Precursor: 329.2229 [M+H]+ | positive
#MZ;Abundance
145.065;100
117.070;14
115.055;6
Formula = C20H28N2O2
Fragments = 145.065 C10H9O+, 117.070 C9H9+, 115.055 C9H7+
Groups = amide, primary amine, benzene ring, piperidine
Smiles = NC1CCOC(C2CCN(C(=O)c3ccc4c(c3)CCC4)CC2)C1
Name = 2-[1-(2,3-dihydro-1H-indene-5-carbonyl)piperidin-4-yl]oxan-4-amine
Instrument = Bruker timsTOF Pro 2
Collision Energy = 40 eV
Ccs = 187.1
